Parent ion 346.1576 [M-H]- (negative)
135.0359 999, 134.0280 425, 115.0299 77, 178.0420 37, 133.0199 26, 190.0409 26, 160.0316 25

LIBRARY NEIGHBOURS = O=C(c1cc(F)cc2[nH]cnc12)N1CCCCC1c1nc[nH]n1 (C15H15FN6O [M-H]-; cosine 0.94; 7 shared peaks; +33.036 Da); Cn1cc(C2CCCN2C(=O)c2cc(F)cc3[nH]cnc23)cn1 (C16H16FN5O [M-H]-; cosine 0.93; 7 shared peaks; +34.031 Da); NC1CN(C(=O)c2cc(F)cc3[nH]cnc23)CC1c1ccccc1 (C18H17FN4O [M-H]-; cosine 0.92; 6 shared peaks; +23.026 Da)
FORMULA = C18H22FN3O3
SMILES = CCOC(=O)C1(C(C)C)CCN(C(=O)c2cc(F)cc3[nH]cnc23)C1
NAME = ethyl 1-(6-fluoro-1H-1,3-benzodiazole-4-carbonyl)-3-(propan-2-yl)pyrrolidine-3-carboxylate
INSTRUMENT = Bruker timsTOF Pro 2
COLLISION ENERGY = 60 eV
CCS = 194.6
